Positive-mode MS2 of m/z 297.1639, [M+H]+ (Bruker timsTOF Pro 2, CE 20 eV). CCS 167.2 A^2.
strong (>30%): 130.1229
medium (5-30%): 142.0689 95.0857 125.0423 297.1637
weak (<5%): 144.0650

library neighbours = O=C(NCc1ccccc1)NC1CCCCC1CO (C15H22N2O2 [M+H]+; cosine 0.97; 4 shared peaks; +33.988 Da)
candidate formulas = C13H18F2N6 (+1.8 ppm), C15H24N2O2S (+2.6 ppm), C16H25O3P (+8.4 ppm); 22 CHNOPSFCl formulas within 10 ppm
formula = C15H24N2O2S
smiles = CC(Cc1ccsc1)NC(=O)NC1CCCCC1CO
name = 1-[2-(hydroxymethyl)cyclohexyl]-3-[1-(thiophen-3-yl)propan-2-yl]urea
